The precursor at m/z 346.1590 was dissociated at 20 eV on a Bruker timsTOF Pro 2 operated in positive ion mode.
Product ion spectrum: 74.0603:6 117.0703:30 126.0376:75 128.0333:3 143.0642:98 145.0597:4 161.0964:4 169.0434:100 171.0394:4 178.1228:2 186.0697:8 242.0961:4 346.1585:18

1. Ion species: [M+H]+
2. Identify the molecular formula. C18H23N3O2S
3. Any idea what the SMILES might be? Cc1nc(CNC(=O)NC2CCOC(c3ccccc3)C2)sc1C
4. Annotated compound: 3-[(4,5-dimethyl-1,3-thiazol-2-yl)methyl]-1-(2-phenyloxan-4-yl)urea
